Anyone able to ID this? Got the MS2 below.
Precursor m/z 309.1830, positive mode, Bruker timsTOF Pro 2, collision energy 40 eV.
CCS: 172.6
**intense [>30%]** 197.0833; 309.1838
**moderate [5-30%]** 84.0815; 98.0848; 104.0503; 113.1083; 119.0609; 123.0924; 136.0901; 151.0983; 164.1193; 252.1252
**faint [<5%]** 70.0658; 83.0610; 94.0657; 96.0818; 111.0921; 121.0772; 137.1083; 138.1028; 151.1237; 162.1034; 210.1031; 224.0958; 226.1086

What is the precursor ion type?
[M+H]+
Enter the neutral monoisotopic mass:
308.1749
Precursor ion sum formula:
C17H21N6+
Which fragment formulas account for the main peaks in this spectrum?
252.1252 C14H14N5+, 224.0958 C12H10N5+, 197.0833 C11H9N4+, 113.1083 C6H13N2+, 98.0848 C5H10N2+, 96.0818 C6H10N+, 94.0657 C6H8N+, 84.0815 C5H10N+
What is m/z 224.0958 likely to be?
C12H10N5+
Neutral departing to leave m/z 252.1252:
C3H7N
Deduce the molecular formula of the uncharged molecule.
C17H20N6
How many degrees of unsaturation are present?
11
Functional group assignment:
secondary amine; aniline nitrogen; benzene ring; piperazine
Known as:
(3R,5S)-3,5-dimethyl-1-{3-phenyl-[1,2,4]triazolo[4,3-b]pyridazin-6-yl}piperazine
What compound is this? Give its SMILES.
CC1CN(c2ccc3nnc(-c4ccccc4)n3n2)CC(C)N1
